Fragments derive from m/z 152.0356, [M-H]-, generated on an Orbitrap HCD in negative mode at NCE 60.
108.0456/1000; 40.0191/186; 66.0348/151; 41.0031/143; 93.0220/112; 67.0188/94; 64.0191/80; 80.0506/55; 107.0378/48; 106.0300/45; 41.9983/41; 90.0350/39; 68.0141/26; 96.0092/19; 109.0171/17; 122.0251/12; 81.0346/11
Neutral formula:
C7H7NO3
Major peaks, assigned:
108.0456 C6H6NO-, 93.0220 C5H3NO-, 66.0348 C4H4N-
Which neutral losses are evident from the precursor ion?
CO2 (carbon dioxide) to 108.0456
Structure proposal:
c1(C)cc(C(=O)O)[nH]c(=O)c1
